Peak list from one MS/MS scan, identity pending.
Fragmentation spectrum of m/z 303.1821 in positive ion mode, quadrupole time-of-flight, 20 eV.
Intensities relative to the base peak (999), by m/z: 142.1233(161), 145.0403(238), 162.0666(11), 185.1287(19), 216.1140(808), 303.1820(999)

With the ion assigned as [M+H]+, the free molecule has mass 303.1821 - 1.0073 = 302.1748.
Q: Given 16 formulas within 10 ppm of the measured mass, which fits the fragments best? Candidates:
C9H22N10S -0.5 ppm, 87%
C16H22N4O2 +1.8 ppm, 100%
C13H23FN4O3 -2.0 ppm, 99%
Note: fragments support C16H22N4O2 best. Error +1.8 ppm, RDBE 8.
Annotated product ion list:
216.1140 C12H14N3O+, loss of morpholine (C4H9NO)
145.0403 C8H5N2O+, loss of C8H18N2O
142.1233 C8H16NO+, loss of C8H7N3O
Likely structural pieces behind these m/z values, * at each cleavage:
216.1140 *CC(C)(C)NC(=O)c1cnn2ccccc12
145.0403 *C(=O)c1cnn2ccccc12
142.1233 *C(C)(C)CN1CCOCC1
Taken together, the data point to N-[2-methyl-1-(morpholin-4-yl)propan-2-yl]pyrazolo[1,5-a]pyridine-3-carboxamide (C16H22N4O2; CC(C)(CN1CCOCC1)NC(=O)c1cnn2ccccc12).
